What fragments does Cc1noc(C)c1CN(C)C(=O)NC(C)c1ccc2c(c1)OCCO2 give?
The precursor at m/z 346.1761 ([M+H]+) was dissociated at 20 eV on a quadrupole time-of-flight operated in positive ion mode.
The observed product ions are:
BIG PEAKS [>30%]: [163.0762 [C10H11O2+]]
MID-SIZE PEAKS [5-30%]: [110.0609 [C6H8NO+] / 210.1247 [C10H16N3O2+]]
